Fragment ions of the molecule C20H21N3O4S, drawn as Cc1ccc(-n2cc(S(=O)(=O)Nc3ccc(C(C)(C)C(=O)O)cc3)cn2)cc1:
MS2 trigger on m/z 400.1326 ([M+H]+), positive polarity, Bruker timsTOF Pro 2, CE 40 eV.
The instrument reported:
strong (>30%): 354.1272 158.0843 134.0969 221.0386 157.0764 118.0652 133.0888
medium (5-30%): 196.0433 108.0445 132.0810 129.0700 93.0575 128.0624 107.0858
